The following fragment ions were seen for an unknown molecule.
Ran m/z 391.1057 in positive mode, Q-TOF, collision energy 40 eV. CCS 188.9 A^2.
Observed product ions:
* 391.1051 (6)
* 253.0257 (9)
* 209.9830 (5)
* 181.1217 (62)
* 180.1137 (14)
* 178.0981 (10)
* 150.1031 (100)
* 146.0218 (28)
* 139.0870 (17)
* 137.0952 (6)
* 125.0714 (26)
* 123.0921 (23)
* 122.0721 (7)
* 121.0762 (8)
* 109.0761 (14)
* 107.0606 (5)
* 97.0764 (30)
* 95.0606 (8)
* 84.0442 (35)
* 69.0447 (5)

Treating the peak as [M+H]+ leaves a neutral of 391.1057 - 1.0073 = 390.0984 Da.
Taking C15H17F3N4O3S from the 176 candidates at 10 ppm (+2.8 ppm error, RDBE 8).
Diagnostic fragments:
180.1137 C9H14N3O+, loss of C6H4F3NO2S
150.1031 C8H12N3+, loss of C7H6F3NO3S
146.0218 C6H3F3N+, loss of C9H15N3O3S
139.0870 C7H11N2O+, loss of C8H7F3N2O2S
125.0714 C6H9N2O+, loss of C9H9F3N2O2S
123.0921 C7H11N2+, loss of C8H7F3N2O3S
109.0761 C6H9N2+, loss of C9H9F3N2O3S
97.0764 C5H9N2+, loss of C10H9F3N2O3S
84.0442 C4H6NO+, loss of C11H12F3N3O2S
Possible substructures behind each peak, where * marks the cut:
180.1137 *N1CCOC(c2cnn(CC)c2)C1
146.0218 *c1ccc(C(F)(F)F)nc1
125.0714 *OC(*)c1cnn(CC)c1
123.0921 *CC(*)c1cnn(CC)c1
Solution: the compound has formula C15H17F3N4O3S and SMILES FC(F)(F)c1ccc(S(=O)(=O)N2CCOC(c3cnn(CC)c3)C2)cn1.
